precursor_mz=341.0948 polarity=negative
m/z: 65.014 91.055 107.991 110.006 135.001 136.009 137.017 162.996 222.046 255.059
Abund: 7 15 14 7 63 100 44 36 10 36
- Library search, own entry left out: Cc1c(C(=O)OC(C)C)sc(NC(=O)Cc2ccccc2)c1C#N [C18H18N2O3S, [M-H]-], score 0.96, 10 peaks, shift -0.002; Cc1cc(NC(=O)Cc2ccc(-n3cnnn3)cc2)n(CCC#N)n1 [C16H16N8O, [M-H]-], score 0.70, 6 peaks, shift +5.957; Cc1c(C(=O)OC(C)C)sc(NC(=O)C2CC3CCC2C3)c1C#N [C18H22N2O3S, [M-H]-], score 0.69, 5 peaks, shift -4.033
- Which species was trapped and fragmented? [M-H]-
- Top-ranked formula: C18H18N2O3S
- Can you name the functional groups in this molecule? ester; urea; benzene ring; thiophene
- Elucidated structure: CC1=C(C(=O)OCc2ccccc2)C(c2ccsc2)NC(=O)N1C
- MS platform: Orbitrap ID-X
- CE: NCE 60
